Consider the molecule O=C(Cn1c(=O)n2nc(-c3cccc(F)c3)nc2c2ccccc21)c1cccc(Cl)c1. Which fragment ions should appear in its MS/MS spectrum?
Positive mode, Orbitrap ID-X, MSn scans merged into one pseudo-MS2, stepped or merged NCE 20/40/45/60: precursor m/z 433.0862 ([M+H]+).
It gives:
63.0229 10
75.0229 38 C6H3+
89.0385 29 C7H5+
90.0464 12
98.9996 14
113.0397 21
122.0400 9
123.0353 24
125.0152 100 C7H6Cl+
137.0510 48
138.9946 13 C7H4ClO+
204.0809 14
205.0761 10
231.0793 8
232.0870 41
233.0948 36
353.1199 22 C22H14FN4+
354.1277 13 C22H15FN4+
389.0966 19 C22H15ClFN4+
433.0864 52 C23H15ClFN4O2+
